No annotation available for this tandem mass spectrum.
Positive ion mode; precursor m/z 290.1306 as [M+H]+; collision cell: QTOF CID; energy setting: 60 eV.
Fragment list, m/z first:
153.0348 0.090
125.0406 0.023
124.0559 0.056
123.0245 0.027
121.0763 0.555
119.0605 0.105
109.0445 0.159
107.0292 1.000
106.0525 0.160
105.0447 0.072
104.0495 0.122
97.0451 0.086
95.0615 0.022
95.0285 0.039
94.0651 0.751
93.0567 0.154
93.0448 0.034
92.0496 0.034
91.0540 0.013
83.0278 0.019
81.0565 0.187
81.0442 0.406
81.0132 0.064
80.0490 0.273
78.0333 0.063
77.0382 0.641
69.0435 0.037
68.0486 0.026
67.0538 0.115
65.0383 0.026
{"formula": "C15H16FN3O2", "smiles": "O=C(NC1CCc2[nH]ncc2C1)c1ccc(CO)c(F)c1"}
